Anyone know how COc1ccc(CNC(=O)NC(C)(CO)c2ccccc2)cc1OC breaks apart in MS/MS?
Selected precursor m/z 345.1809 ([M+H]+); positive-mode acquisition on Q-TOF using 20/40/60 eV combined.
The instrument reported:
91.054 4 C7H7+
107.050 10 C7H7O+
117.070 7 C9H9+
134.097 4 C9H12N+
135.081 14 C9H11O+
136.052 4 C8H8O2+
151.076 100 C9H11O2+
211.109 11 C10H15N2O3+
